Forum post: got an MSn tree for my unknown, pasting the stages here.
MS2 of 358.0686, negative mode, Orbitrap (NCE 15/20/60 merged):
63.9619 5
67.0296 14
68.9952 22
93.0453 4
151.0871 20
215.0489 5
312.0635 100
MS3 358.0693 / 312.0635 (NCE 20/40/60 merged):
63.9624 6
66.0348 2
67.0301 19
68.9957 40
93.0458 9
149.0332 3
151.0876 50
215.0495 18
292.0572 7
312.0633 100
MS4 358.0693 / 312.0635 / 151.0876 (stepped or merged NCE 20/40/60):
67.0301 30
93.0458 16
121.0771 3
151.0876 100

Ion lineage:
C11H15F3N3O5S-, minus CH2O2 gives C10H13F3N3O3S-, minus C2H2F3NO2S gives C8H11N2O-
Adduct: [M+HCOO]-
Formula: C10H14F3N3O3S
Smiles: O=S(=O)(NCC(F)(F)F)c1cnn(C2CCOCC2)c1
